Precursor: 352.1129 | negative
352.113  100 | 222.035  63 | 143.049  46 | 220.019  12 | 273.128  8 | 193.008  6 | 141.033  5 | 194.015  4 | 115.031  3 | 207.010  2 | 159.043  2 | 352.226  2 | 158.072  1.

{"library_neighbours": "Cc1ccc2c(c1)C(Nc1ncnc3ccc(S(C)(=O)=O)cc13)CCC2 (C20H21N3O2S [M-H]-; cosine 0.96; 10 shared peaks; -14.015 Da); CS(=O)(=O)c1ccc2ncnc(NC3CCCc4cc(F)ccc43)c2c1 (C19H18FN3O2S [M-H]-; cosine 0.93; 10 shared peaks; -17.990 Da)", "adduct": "[M-H]-", "formula": "C19H19N3O2S", "fragments": "273.128 C18H15N3-, 222.035 C9H8N3O2S-, 220.019 C9H6N3O2S-, 194.015 C8H6N2O2S-, 193.008 C8H5N2O2S-", "smiles": "CS(=O)(=O)c1ccc2ncnc(NC3CCCc4ccccc43)c2c1", "instrument": "Bruker timsTOF Pro 2", "collision_energy": "20/40/60 eV combined", "ccs": "187.6"}
